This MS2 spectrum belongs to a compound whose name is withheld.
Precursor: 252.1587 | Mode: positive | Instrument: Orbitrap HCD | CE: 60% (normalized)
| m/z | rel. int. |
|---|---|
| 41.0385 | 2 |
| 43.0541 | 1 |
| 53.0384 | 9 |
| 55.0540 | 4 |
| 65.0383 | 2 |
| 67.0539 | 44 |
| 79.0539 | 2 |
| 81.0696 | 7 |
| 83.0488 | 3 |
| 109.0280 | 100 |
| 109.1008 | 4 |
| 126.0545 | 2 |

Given [M+H]+, one obtains M = 252.1587 - 1.0073 = 251.1514 Da.
Tolerance 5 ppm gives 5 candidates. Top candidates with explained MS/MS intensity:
C9H22ClN5O +0.5 ppm, 59%
C8H22N5O2P +1.2 ppm, 41%
C12H23F2NS -2.0 ppm, 39%
C14H21NO3 -2.9 ppm, 100%
Fragment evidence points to C14H21NO3; deviation -2.9 ppm, 5 rings plus double bonds.
Annotated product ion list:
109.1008 C8H13+, loss of C6H9NO3
109.0280 C6H5O2+, loss of C8H17NO
83.0488 C5H7O+, loss of C9H15NO2
81.0696 C6H9+, loss of C8H13NO3
67.0539 C5H7+, loss of C9H15NO3
55.0540 C4H7+, loss of C10H15NO3
53.0384 C4H5+, loss of C10H17NO3
Fragments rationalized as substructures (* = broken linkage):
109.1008 *CC1(*)CCCCCC1
109.0280 *C(=O)c1ccc(C)o1
83.0488 *c1ccc(C)o1
81.0696 *CCCCCC*
Taken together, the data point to Cc1ccc(C(=O)NCC2(O)CCCCCC2)o1 (C14H21NO3).
